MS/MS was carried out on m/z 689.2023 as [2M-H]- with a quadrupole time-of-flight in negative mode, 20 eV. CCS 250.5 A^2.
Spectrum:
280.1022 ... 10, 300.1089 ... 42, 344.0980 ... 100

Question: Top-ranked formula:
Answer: C15H20FNO5S
Question: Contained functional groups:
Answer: carboxylic acid; methoxy; sulfonamide; benzene ring; aryl fluoride
Question: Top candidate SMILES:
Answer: COC1CC(CCNS(=O)(=O)c2cc(C)cc(C(=O)O)c2F)C1
Question: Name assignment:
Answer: 2-fluoro-3-{[2-(3-methoxycyclobutyl)ethyl]sulfamoyl}-5-methylbenzoic acid
